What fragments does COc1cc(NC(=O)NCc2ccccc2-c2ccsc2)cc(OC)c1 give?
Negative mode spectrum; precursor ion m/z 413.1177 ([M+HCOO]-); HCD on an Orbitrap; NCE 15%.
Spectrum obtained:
major (over 30%) at m/z 44.9976 152.0709 214.0322 367.1109.
minor (up to 5%) at m/z 413.1173.
